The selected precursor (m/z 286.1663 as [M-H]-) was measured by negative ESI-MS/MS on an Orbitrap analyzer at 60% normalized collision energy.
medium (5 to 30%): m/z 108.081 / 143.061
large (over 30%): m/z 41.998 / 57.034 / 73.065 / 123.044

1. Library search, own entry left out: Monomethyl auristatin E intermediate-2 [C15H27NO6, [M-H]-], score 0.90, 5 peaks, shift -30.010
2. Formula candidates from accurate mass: C10H21F4N5 (+0.9 ppm), C14H25NO5 (+1.1 ppm), C15H21N5O (-3.6 ppm); 5 CHNOPSFCl formulas within 5 ppm
3. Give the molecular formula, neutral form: C14H25NO5
4. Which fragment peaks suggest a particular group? 41.998 = cyanate
5. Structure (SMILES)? COC(C(C)C(=O)O)C1CCCN1C(=O)OC(C)(C)C
